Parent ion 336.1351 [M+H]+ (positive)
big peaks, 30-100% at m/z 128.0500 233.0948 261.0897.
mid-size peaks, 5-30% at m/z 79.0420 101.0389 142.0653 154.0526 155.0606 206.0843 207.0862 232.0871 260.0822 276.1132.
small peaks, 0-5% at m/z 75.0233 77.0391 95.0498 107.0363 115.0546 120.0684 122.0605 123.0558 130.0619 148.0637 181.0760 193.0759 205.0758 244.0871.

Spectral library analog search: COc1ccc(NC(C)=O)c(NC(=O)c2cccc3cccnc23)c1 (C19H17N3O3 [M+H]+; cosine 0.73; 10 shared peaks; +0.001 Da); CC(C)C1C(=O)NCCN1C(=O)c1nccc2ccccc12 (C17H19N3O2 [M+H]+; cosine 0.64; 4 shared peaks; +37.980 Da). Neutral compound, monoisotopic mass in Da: 335.1270. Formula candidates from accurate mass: C19H17N3O3 (+2.5 ppm), C18H22ClNO3 (-3.0 ppm), C13H25ClF3NOS (-5.7 ppm); 60 CHNOPSFCl formulas within 10 ppm. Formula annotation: C19H17N3O3. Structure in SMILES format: COc1ccc(NC(C)=O)c(NC(=O)c2nccc3ccccc23)c1. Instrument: Bruker timsTOF Pro 2. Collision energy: 60 eV. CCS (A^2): 171.5.
